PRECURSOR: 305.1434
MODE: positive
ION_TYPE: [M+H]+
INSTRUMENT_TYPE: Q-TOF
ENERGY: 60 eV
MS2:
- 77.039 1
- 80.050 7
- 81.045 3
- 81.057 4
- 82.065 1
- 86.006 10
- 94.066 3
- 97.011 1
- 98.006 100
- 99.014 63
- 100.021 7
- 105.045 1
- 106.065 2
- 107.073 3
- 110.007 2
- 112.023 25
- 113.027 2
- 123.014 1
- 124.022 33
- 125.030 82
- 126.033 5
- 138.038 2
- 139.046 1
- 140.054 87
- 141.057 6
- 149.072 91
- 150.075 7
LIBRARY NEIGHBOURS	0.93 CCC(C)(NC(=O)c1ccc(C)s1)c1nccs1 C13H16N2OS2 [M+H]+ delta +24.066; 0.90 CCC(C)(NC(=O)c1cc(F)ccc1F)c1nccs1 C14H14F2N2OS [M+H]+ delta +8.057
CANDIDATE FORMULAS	C15H20N4OS (+1.1 ppm), C17H21ClN2O (+6.2 ppm), C9H22F2N4O3S (-6.4 ppm); 32 CHNOPSFCl formulas within 10 ppm
FORMULA	C15H20N4OS
SMILES	CCC(C)(NC(=O)c1cc(C2CC2)n(C)n1)c1nccs1
